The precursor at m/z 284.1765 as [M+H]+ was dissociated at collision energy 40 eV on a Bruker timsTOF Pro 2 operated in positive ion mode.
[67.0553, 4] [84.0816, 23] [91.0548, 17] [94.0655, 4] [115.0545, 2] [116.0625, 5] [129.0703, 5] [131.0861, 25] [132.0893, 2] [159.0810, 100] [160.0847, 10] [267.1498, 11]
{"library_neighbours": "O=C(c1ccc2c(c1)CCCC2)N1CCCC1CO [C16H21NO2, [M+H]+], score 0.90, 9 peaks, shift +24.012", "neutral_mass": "283.1685", "candidate_formulas": "C17H21N3O (+2.7 ppm), C15H26NO2P (-3.2 ppm), C12H27FNO3P (-7.2 ppm), C10H18FN9 (+8.1 ppm); 14 CHNOPSFCl formulas within 10 ppm", "formula": "C17H21N3O", "precursor_ion": "C17H22N3O+", "smiles": "NC1(c2noc(-c3ccc4c(c3)CCCC4)n2)CCCC1"}
